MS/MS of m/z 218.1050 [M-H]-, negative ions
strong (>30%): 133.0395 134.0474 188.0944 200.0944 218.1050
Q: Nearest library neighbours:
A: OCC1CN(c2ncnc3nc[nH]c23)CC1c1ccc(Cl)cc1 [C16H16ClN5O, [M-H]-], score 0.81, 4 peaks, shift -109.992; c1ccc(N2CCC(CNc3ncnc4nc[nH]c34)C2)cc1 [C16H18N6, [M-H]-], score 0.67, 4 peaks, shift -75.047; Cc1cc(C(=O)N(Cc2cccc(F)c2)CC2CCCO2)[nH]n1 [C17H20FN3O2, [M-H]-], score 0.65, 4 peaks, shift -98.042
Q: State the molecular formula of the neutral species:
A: C10H13N5O
Q: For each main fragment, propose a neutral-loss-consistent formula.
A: 200.0944 C10H10N5-; 188.0944 C9H10N5-; 134.0474 C5H4N5-; 133.0395 C5H3N5-
Q: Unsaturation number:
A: 7
Q: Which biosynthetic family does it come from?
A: Alkaloids > Pseudoalkaloids > Purine alkaloids
Q: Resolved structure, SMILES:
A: CC(=CCNc1ncnc2nc[nH]c12)CO
Q: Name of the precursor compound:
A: trans-Zeatin
Q: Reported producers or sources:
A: Zea mays, Solanum lycopersicum, Arabidopsis thaliana and others
Q: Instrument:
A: Orbitrap ID-X
Q: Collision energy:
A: 30% (normalized)
